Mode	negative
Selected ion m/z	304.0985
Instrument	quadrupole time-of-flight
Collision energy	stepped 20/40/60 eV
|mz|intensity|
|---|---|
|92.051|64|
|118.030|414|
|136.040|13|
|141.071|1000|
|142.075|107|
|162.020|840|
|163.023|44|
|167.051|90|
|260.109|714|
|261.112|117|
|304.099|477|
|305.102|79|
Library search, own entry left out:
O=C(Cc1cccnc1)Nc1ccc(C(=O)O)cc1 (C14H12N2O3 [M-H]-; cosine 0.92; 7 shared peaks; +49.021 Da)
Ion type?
[M-H]-
Neutral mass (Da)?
305.1052
Which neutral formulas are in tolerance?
C19H15NO3 (+1.9 ppm), C9H16ClF4N5 (+9.0 ppm), C12H20NO6P (+9.7 ppm); 46 CHNOPSFCl formulas within 10 ppm
MolecularFormula:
C19H15NO3
Label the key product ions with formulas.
260.109 C18H14NO-; 162.020 C8H4NO3-; 141.071 C11H9-
Rings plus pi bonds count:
13
Structure, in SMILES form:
O=C(Cc1cccc2ccccc12)Nc1ccc(C(=O)O)cc1
